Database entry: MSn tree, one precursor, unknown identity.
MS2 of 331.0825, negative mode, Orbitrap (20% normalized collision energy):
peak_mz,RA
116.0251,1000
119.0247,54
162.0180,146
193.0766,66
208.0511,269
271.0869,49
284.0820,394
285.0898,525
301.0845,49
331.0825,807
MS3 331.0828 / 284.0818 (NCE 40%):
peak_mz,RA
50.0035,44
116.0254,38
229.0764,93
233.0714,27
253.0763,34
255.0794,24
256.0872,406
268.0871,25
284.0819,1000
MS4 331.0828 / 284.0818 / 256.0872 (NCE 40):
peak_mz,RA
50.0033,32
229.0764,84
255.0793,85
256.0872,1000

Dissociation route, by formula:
C18H11N4O3-, minus HNO2 gives C18H10N3O-, minus CO gives C17H10N3-
adduct: [M-H]-
formula: C18H12N4O3
smiles: O=[N+]([O-])c1ccc(Nc2ccccc2-c2ccccc2)c2nonc12
name: 10074-G5
